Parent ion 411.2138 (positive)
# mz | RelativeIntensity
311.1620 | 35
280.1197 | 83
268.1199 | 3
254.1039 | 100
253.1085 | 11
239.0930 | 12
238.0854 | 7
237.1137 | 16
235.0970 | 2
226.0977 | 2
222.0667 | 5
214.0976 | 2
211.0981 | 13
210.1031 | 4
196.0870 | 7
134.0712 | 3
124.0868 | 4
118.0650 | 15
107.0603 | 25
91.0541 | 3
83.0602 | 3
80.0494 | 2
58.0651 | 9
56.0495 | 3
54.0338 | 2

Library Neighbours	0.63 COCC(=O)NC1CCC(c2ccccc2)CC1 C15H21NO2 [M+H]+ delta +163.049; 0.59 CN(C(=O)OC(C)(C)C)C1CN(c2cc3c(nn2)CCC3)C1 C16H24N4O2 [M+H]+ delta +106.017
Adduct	[M+H]+
Formula	C21H26N6O3
Smiles	CC(C)(C)OC(=O)N(C)CCNc1ccc2ncc(-c3ccc(C(N)=O)cc3)n2n1
Instrument	Orbitrap ID-X
Collision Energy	NCE 60%
